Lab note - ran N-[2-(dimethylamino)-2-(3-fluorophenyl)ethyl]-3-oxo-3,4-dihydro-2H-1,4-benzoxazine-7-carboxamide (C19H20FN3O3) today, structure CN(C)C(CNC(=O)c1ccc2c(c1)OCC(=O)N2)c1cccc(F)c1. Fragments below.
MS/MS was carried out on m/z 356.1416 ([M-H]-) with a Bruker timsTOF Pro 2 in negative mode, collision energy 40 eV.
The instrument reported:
m/z | 147.0329 | 161.0476 | 175.0275 | 175.0515 | 203.0464 | 328.1476 | 356.1431
RA | 56.8 | 14.3 | 8.1 | 34.7 | 100.0 | 18.2 | 11.0
assignment | C8H5NO2- | C9H7NO2- | C9H5NO3- | C9H7N2O2- | C10H7N2O3- | C18H19FN3O2- | C19H19FN3O3-
CCS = 194.3
